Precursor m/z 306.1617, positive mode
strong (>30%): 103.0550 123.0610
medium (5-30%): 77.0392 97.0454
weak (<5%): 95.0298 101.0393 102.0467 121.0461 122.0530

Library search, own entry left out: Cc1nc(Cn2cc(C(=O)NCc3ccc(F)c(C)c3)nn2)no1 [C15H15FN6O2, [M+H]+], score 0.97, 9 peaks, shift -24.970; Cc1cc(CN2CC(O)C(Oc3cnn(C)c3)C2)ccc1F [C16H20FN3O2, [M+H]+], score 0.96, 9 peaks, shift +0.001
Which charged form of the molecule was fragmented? [M+H]+
So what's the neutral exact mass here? 305.1540
What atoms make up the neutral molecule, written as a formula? C16H20FN3O2
In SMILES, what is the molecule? Cc1cccc(CN2CC(O)C(Oc3cnn(C)c3)C2)c1F
MS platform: Bruker timsTOF Pro 2
Which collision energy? 60 eV
CCS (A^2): 173.7
